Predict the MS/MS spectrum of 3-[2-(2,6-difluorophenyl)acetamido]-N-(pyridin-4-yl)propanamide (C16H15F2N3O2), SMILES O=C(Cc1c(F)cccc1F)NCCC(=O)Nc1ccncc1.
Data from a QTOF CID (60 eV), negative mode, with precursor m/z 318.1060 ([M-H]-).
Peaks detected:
[93.046, 100] [C5H5N2-];
[102.035, 6];
[107.030, 3] [C7H4F-];
[127.036, 14] [C7H5F2-];
[130.029, 3] [C8H4NO-];
[149.028, 7] [C8H4FNO-];
[150.036, 35] [C8H5FNO-]
CCS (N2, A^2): 168.2
